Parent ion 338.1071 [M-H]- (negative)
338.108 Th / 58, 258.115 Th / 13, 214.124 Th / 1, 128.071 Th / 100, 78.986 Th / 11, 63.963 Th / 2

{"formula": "C16H21NO5S", "smiles": "CS(=O)(=O)C(Cc1ccccc1)C(=O)N1CCC(C(=O)O)CC1", "instrument": "Bruker timsTOF Pro 2", "collision_energy": "20/40/60 eV combined", "ccs": "180.2"}
